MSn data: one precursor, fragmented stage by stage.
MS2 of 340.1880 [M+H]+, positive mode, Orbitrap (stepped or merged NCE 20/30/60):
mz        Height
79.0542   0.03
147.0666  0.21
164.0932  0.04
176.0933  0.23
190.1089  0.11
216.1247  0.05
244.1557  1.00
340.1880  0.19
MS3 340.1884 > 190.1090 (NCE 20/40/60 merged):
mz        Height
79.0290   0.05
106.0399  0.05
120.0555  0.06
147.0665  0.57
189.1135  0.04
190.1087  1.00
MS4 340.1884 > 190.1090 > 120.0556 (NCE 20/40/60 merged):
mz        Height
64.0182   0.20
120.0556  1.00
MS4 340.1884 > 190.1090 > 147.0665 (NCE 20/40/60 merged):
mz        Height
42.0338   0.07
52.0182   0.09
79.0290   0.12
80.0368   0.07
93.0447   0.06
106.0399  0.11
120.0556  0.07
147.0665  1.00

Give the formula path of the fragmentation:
C17H22N7O+ -(C8H10N2O)-> C9H12N5+ -(C2H5N)-> C7H7N4+
{"formula": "C17H21N7O", "smiles": "n1(CC2CCN(c3nc(C)nc4c3cnn4C)CC2)cnccc1=O"}
